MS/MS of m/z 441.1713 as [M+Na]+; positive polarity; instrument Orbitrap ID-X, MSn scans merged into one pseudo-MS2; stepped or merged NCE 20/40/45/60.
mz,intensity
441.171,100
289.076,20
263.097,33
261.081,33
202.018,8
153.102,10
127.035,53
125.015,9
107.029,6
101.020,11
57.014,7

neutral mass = 418.1816
formula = C21H24F2N4O3
fragments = 263.097 C12H14F2N2NaO+; 261.081 C12H12F2N2NaO+; 127.035 C7H5F2+
smiles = O=C(NCc1noc2c1CCCC2)NC1CCCN(Cc2ccc(F)cc2F)C1=O
